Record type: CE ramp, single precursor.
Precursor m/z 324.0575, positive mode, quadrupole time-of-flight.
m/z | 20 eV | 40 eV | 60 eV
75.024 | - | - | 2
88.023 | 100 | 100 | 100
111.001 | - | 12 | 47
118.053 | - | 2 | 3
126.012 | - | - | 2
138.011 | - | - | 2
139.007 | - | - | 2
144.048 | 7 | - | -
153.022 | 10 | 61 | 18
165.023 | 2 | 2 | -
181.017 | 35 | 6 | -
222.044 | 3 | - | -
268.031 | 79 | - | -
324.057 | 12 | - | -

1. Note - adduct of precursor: [M+H]+
2. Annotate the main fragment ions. 268.031 C11H11ClN3OS+; 181.017 C8H6ClN2O+; 153.022 C7H6ClN2+; 111.001 C4H3N2S+; 88.023 C3H6NS+
3. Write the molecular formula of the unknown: C14H14ClN3O2S
4. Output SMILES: CCC(=O)N1CSCC1c1nc(-c2cccc(Cl)c2)no1
5. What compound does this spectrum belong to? 1-{4-[3-(3-chlorophenyl)-1,2,4-oxadiazol-5-yl]-1,3-thiazolidin-3-yl}propan-1-one
